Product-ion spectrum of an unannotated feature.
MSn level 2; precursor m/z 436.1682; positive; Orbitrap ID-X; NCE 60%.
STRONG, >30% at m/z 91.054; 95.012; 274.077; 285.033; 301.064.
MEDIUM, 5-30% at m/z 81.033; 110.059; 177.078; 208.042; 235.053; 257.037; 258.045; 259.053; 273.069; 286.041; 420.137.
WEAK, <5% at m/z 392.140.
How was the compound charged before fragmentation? [M+H]+. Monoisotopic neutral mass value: 435.1617. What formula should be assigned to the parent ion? C24H26N3O3S+. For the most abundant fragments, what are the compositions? 420.137 C23H22N3O3S+, 301.064 C15H13N2O3S+, 285.033 C14H9N2O3S+, 274.077 C14H14N2O2S+, 259.053 C13H11N2O2S+, 258.045 C13H10N2O2S+, 257.037 C13H9N2O2S+, 91.054 C7H7+. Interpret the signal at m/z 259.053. C13H11N2O2S+. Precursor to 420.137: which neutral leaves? CH4. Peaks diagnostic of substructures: 91.054 = benzyl/tropylium. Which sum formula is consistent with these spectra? C24H25N3O3S. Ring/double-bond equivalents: 14. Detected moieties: amide; methoxy; benzene ring; imidazole; thiazole. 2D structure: O=C(Cc1csc2nc(-c3ccc(OC)c(OC)c3)cn12)N(CC)Cc1ccccc1.
